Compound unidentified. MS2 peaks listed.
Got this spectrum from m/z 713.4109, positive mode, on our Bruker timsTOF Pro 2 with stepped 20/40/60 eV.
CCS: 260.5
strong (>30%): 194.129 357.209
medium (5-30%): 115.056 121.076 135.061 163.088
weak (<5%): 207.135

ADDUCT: [2M+H]+
NEUTRAL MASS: 356.2012
PRECURSOR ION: C40H51F2N8O2+
FRAGMENTS: 357.209 C20H26FN4O+, 194.129 C10H16N3O+, 135.061 C9H8F+
FORMULA: C20H25FN4O
RDBE: 10
GROUPS: lactam; secondary amine; benzene ring; pyrazole; aryl fluoride
SMILES: CN1C(=O)CCC(CNC2CCc3ccc(F)cc32)C1c1cnn(C)c1
